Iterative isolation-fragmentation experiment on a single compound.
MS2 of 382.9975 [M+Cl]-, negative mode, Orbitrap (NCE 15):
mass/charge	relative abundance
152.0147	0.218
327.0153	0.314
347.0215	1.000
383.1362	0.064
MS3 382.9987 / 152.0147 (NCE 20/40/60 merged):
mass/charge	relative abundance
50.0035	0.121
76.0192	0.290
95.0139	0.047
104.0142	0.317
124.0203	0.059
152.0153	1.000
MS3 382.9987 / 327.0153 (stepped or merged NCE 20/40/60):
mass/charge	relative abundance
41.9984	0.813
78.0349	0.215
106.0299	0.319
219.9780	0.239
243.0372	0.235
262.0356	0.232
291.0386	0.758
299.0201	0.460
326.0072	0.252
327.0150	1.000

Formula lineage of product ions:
C14H9Cl2F4N2O2-, minus ClFH2 gives C14H7ClF3N2O2-
FORMULA	C14H9ClF4N2O2
SMILES	O=C(Nc1ccc(Cl)c(C(F)(F)F)c1)Nc1ccc(O)cc1F
NAME	1-(4-chloro-3-(trifluoromethyl)phenyl)-3-(2-fluoro-4-hydroxyphenyl)urea
